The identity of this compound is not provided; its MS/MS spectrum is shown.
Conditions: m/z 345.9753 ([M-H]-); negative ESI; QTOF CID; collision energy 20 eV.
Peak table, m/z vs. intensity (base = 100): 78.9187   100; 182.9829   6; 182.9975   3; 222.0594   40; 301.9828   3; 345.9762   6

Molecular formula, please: C12H14BrNO4S. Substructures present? carboxylic acid; sulfonamide; benzene ring; aryl bromide. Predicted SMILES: Cc1ccc(S(=O)(=O)NC2(CC(=O)O)CC2)c(Br)c1.
